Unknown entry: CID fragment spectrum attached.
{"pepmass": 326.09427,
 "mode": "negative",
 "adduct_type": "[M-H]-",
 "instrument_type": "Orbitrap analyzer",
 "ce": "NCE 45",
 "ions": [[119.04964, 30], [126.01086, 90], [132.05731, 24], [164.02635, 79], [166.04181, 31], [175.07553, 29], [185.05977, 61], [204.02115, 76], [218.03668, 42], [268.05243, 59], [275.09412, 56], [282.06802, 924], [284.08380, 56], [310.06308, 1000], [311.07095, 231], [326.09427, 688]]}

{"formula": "C19H18ClNO2", "smiles": "COc1ccc(C2CC(=O)C=C(Nc3ccc(Cl)cc3)C2)cc1"}
